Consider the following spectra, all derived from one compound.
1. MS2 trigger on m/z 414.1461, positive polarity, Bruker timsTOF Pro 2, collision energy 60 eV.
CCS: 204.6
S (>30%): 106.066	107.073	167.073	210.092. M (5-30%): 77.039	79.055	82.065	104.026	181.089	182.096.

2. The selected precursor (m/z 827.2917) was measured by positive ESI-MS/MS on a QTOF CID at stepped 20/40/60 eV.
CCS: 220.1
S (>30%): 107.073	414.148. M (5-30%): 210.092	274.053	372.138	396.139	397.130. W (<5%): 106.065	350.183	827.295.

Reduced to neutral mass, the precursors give 413.1388 from 414.1461 as [M+H]+; 413.1422 from 827.2917 as [2M+H]+.
Question: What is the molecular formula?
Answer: C21H23N3O4S
Question: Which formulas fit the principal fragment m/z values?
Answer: from the [M+H]+ precursor, 210.092 C14H12NO+, 107.073 C7H9N+, 106.066 C7H8N+, 82.065 C5H8N+, 79.055 C6H7+
Question: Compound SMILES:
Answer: Cc1ccc(NS(=O)(=O)c2ccc(C(=O)N3C4CCC3CC(=O)NC4)cc2)cc1
Question: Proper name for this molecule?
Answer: N-(4-methylphenyl)-4-{4-oxo-3,9-diazabicyclo[4.2.1]nonane-9-carbonyl}benzene-1-sulfonamide
